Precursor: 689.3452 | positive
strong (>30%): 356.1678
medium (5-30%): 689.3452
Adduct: [2M+Na]+
Neutral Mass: 333.1776
Formula: C14H22F3N5O
Instrument: Bruker timsTOF Pro 2
Collision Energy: 20 eV
Ccs: 247.5
